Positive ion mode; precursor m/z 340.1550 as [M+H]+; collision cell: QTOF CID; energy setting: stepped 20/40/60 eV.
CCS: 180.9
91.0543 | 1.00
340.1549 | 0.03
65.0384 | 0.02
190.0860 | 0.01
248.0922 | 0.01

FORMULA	C20H21NO4
PRECURSOR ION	C20H22NO4+
SMILES	O=C(O)C1CN(C(=O)COCc2ccccc2)CC1c1ccccc1
NAME	(3S,4R)-1-[2-(benzyloxy)acetyl]-4-phenylpyrrolidine-3-carboxylic acid
